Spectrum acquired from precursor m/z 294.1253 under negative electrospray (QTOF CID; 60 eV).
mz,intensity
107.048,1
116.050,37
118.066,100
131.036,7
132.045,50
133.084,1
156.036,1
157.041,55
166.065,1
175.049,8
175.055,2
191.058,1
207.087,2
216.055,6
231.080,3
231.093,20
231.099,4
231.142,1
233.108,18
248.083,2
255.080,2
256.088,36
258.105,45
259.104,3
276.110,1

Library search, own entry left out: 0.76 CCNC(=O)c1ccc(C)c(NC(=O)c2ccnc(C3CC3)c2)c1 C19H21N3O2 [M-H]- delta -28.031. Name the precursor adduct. [M-H]-. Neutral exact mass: 295.1321. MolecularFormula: C17H17N3O2. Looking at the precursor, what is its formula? C17H16N3O2-. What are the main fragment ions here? 157.041 C9H5N2O-; 132.045 C8H6NO-; 118.066 C8H8N-. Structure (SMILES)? Cc1ccc(C(N)=O)cc1NC(=O)c1ccnc(C2CC2)c1.
